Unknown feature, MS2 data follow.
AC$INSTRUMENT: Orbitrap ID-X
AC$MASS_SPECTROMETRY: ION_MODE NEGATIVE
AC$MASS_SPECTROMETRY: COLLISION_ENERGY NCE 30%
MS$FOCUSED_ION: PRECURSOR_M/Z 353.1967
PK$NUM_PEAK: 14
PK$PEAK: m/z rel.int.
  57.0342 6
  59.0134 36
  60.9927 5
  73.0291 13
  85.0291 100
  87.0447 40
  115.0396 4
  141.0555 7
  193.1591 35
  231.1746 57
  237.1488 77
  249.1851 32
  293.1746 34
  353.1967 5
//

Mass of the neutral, [M-H]- basis: 353.1967 + 1.0073 = 354.2040 Da
Exam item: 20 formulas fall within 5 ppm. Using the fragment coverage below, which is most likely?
C19H30O6 -0.7 ppm, 100%
C13H31N4O5P +2.2 ppm, 100%
C12H27FN6O5 +3.6 ppm, 100%
Equal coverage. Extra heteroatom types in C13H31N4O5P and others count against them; C19H30O6 stands (-0.7 ppm, RDBE 5).
Observed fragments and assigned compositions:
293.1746 C17H25O4-, loss of acetic acid (C2H4O2)
249.1851 C16H25O2-, loss of C3H4O4
237.1488 C14H21O3-, loss of C5H8O3
231.1746 C16H23O-, loss of C3H6O5
193.1591 C13H21O-, loss of C6H8O5
87.0447 C4H7O2-, loss of C15H22O4
85.0291 C4H5O2-, loss of C15H24O4
73.0291 C3H5O2-, loss of C16H24O4
59.0134 C2H3O2-, loss of C17H26O4; acetate or sugar cross-ring ion
Q: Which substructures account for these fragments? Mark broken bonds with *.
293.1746 *C1C(O)C(C)(O)C(C=CC(=O)O)C2(C)CCCC(C)(C)C12
249.1851 *C=CC1C(C)(O)C(O)C(*)C2C(C)(C)CCCC21C
85.0291 *C(*)C=CC(=O)O
73.0291 *C=CC(=O)O
The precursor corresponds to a C19H30O6 species with structure CC(=O)OC1C(O)C(C)(O)C(C=CC(=O)O)C2(C)CCCC(C)(C)C12.
Compound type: Carboxylic acids and derivatives / Dicarboxylic acids and derivatives
